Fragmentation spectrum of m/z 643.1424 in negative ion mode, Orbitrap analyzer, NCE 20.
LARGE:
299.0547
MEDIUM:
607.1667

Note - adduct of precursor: [M+Cl]-
Neutral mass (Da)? 608.1741
From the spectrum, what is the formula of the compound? C28H32O15
How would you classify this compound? Phenylpropanoids and polyketides > Flavonoids > Flavonoid glycosides
Natural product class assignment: Shikimates and Phenylpropanoids / Flavonoids / Flavones
Any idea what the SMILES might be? COc1ccc(-c2cc(=O)c3c(O)cc(OC4OC(COC5OC(C)C(O)C(O)C5O)C(O)C(O)C4O)cc3o2)cc1O
So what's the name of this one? diosmin
What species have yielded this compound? Citrus reticulata, Citrus deliciosa, Pratia nummularia and 18 more
